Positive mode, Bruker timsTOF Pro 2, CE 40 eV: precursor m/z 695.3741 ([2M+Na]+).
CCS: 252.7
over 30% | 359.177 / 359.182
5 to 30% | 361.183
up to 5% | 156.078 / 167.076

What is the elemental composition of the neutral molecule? C15H24N6O3. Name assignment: N4-{2-ethyl-5H,6H,7H,8H-[1,2,4]triazolo[1,5-a]pyridin-8-yl}-N2-methylmorpholine-2,4-dicarboxamide. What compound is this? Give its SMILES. N(C(=O)N1CCOC(C(=O)NC)C1)C1CCCn2nc(CC)nc21.
